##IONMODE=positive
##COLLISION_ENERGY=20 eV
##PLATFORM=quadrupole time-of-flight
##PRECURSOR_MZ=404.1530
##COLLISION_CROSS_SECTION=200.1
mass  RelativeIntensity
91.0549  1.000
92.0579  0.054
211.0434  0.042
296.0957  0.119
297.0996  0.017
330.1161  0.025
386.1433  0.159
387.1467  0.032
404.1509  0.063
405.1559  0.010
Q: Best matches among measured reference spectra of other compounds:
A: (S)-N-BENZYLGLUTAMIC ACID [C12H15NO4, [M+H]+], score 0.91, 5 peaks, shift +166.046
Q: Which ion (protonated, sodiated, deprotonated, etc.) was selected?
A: [M+H]+
Q: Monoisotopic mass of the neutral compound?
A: 403.1453
Q: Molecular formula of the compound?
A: C21H25NO5S
Q: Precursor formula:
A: C21H26NO5S+
Q: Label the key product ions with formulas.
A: 386.1433 C21H24NO4S+; 296.0957 C14H18NO4S+; 91.0549 C7H7+
Q: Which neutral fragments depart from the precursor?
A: H2O (water) to 386.1433
Q: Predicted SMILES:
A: CC(CN(Cc1ccccc1)C(=O)c1ccc(S(=O)(=O)C(C)C)cc1)C(=O)O
